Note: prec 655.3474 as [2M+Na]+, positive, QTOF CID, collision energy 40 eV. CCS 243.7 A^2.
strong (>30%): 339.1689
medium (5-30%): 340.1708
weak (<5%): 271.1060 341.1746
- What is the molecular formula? C18H24N2O3
- Resolved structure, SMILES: COc1cccc(CNC(=O)C(C)(C)C#N)c1OC1CCCC1
